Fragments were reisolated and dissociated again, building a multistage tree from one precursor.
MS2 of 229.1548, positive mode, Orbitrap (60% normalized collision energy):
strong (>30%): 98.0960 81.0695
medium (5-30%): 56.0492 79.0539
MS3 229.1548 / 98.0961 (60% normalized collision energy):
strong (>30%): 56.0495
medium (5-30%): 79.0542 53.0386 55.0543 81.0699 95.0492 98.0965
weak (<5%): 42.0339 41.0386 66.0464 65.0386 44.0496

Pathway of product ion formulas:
C11H21N2O3+, minus C5H9NO3 gives C6H12N+
Adduct: [M+H]+
Formula: C11H20N2O3
Smiles: CC(C)NC(=O)NC1(C(=O)O)CCCCC1
